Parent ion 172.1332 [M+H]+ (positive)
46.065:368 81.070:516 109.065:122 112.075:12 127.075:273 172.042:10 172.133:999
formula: C9H17NO2
fragments: 127.075 C7H11O2+; 109.065 C7H9O+; 81.070 C6H9+; 46.065 C2H8N+
neutral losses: C2H7N (dimethylamine or ethylamine) to 127.075
smiles: CN(C)C1CCCC(C(=O)O)C1
instrument: Orbitrap ID-X
collision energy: NCE 20
